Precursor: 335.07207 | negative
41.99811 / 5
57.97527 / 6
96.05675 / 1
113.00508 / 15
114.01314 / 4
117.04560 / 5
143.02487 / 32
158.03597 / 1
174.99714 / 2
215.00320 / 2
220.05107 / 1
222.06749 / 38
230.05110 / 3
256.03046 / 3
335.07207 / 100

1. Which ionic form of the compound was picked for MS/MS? [M-H]-
2. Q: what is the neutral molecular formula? C16H12N6OS
3. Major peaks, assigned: 41.99811 CNO-
4. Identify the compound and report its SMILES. Cc1nnc2sc(-c3cccc(NC(=O)c4cccnc4)c3)nn12
5. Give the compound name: N-[3-(3-methyl[1,2,4]triazolo[3,4-b][1,3,4]thiadiazol-6-yl)phenyl]nicotinamide
6. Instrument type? Orbitrap ID-X
7. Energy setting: merged NCE 20/45/60
